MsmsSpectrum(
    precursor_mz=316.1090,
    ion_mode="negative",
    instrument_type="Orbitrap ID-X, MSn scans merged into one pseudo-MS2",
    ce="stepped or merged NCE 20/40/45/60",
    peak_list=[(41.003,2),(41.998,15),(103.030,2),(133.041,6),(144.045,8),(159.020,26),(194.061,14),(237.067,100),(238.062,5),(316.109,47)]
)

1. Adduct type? [M-H]-
2. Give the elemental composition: C19H15N3O2
3. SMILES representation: O=C(Nc1ccc(NC(=O)c2cccnc2)cc1)c1ccccc1
